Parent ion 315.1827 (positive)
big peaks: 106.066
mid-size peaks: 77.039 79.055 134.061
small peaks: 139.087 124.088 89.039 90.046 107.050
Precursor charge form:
[M+H]+
Top-ranked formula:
C17H22N4O2
Which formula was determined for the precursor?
C17H23N4O2+
Label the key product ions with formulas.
134.061 C8H8NO+, 106.066 C7H8N+, 79.055 C6H7+, 77.039 C6H5+
m/z 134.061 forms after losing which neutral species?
C9H15N3O
Anyone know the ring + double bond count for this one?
9
Predicted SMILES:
Cc1nnc(C2CCCN(Cc3ccc(C(N)=O)cc3)C2C)o1
Instrument:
Bruker timsTOF Pro 2
Which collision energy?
60 eV
CCS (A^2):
182.1
